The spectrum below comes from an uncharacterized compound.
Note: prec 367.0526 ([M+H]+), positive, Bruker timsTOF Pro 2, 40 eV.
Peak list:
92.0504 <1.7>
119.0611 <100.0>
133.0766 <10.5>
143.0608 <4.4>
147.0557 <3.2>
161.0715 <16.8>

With [M+H]+ as the ion type, we get M = 367.0526 - 1.0073 = 366.0453.
formula_candidates=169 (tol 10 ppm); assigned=C16H15ClN2O4S; error=+3.3 ppm; rdbe=10
Product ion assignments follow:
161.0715 C9H9N2O+, loss of C7H7ClO3S
147.0557 C8H7N2O+, loss of C8H9ClO3S
143.0608 C9H7N2+, loss of C7H9ClO4S
133.0766 C8H9N2+, loss of C8H7ClO4S
119.0611 C7H7N2+, loss of C9H9ClO4S
Taken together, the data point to c1cccc2c1NC(=O)C(C)N2S(=O)(=O)c1ccc(OC)c(Cl)c1 (C16H15ClN2O4S).
